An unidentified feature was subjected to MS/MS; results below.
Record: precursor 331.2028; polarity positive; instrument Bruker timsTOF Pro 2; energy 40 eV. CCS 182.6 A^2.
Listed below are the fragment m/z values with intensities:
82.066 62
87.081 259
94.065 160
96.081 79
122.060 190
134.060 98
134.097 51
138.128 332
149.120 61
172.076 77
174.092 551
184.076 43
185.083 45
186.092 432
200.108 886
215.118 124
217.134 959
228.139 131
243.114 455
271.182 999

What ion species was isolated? [M+H]+
Identify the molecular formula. C19H26N2O3
SMILES: c1(C2CCN(C(=O)C(CCC)OC)CC2)nc2cccc(C)c2o1
